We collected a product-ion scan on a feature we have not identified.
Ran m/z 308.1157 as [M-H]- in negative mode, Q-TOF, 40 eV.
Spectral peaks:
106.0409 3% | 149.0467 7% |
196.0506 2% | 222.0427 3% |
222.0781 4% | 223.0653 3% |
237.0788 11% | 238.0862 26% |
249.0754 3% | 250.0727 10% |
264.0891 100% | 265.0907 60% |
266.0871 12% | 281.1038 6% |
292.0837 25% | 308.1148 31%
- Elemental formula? C16H15N5O2
- What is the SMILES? Cc1noc2ncnc(Nc3ccc4c(c3)CCC(=O)N4C)c12
- Compound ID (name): 1-methyl-6-({3-methyl-[1,2]oxazolo[5,4-d]pyrimidin-4-yl}amino)-1,2,3,4-tetrahydroquinolin-2-one
